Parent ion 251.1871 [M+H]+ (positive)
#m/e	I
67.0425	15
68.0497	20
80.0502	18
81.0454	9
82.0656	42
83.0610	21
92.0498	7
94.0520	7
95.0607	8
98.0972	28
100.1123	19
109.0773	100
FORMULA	C13H22N4O
SMILES	Cn1cc(CCNC(=O)N2CCCCCC2)cn1
INSTRUMENT	Bruker timsTOF Pro 2
COLLISION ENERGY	60 eV
CCS	158.4
